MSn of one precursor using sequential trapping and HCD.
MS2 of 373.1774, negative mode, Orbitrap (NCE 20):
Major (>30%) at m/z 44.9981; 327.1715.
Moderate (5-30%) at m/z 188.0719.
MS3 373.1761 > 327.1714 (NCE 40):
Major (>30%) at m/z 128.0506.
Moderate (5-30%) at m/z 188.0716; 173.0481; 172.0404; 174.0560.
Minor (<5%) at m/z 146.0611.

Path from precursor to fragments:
C20H25N2O5- -(CH2O2)-> C19H23N2O3-
ADDUCT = [M+HCOO]-
FORMULA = C19H24N2O3
SMILES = COC(=O)c1cn(CC(=O)NC2CCCCCC2)c2ccccc12
